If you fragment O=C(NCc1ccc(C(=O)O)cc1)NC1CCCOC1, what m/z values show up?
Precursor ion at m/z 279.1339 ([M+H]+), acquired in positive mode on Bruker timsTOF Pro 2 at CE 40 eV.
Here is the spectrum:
BEGIN PEAKS
102.092 | 77
135.045 | 100
178.060 | 5
208.102 | 3
219.008 | 10
220.109 | 9
END PEAKS
